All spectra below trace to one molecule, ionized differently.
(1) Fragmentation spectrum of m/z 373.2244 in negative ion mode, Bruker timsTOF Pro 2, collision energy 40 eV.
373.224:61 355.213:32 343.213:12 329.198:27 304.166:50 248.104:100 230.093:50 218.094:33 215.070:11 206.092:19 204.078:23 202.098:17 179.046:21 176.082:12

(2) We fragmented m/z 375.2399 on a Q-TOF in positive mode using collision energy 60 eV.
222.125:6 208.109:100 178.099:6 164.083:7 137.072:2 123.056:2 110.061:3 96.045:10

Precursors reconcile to 374.2317 from 373.2244 as [M-H]-, 374.2326 from 375.2399 as [M+H]+.
1. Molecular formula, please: C20H30N4O3
2. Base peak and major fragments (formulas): from the [M-H]- precursor, 355.213 C20H27N4O2-; 304.166 C16H22N3O3-; 248.104 C12H14N3O3-; 230.093 C12H12N3O2-; 218.094 C11H12N3O2-
3. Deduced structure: Cc1nc(N2CCOCC2)[nH]c(=O)c1CCC(=O)N(C1CC1)C(C)C1CC1
